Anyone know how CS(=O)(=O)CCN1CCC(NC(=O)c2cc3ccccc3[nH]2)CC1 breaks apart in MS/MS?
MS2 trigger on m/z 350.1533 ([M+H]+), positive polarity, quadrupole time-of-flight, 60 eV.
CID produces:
m/z 78.9863|3 [CH3O2S+], 82.0662|5 [C5H8N+], 83.0744|7 [C5H9N+], 89.0399|60, 96.0820|18 [C6H10N+], 107.0171|2 [C3H7O2S+], 110.0973|8 [C7H12N+], 111.1046|6 [C7H13N+], 116.0503|61 [C8H6N+], 118.0656|3 [C8H8N+], 136.0436|13 [C4H10NO2S+], 144.0450|100 [C9H6NO+], 190.0905|3 [C8H16NO2S+]
CCS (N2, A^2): 186.5
